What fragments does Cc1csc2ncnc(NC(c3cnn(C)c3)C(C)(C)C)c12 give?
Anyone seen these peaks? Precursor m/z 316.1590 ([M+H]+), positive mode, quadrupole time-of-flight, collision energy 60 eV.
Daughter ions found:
80.0504 2 C5H6N+
82.0662 5 C5H8N+
83.0614 19 C4H7N2+
94.0667 7
95.0618 100 C5H7N2+
108.0813 5
109.0772 72
110.0968 2
121.0769 18
135.0924 7 C8H11N2+
136.0999 8 C8H12N2+
149.0169 6 C7H5N2S+
151.1234 14 C9H15N2+
166.0440 6 C7H8N3S+
CCS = 178.7
